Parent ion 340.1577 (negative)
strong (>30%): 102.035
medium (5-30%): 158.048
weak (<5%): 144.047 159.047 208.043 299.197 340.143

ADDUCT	[M-H]-
FORMULA	C18H20FN5O
FRAGMENTS	144.047 C9H6NO-, 102.035 C7H4N-
SMILES	c1cc(C#N)ccc1C(=O)NCC1CC(F)CN1Cc1cnn(C)c1
NAME	4-cyano-N-{[(2S,4S)-4-fluoro-1-[(1-methyl-1H-pyrazol-4-yl)methyl]pyrrolidin-2-yl]methyl}benzamide
INSTRUMENT	Bruker timsTOF Pro 2
COLLISION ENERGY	40 eV
CCS	192.3
